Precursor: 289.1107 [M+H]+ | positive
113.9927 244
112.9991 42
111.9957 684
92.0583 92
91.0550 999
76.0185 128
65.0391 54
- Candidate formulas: C13H20O5S (+1.0 ppm), C16H17ClN2O (+1.7 ppm), C8H15F3N4O4 (-3.9 ppm), C17H12N4O (+8.0 ppm), C11H14F6N2 (-9.4 ppm); 40 CHNOPSFCl formulas within 10 ppm
- Provide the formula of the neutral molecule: C16H17ClN2O
- Annotated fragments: 111.9957 C5H3ClN+, 91.0550 C7H7+, 76.0185 C5H2N+
- Substructures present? amide, benzene ring, pyridine, aryl chloride
- Propose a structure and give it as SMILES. CC(CCc1ccccc1)NC(=O)c1cc(Cl)ccn1
- Instrument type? Bruker timsTOF Pro 2
- Collision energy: 60 eV
- CCS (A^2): 161.2
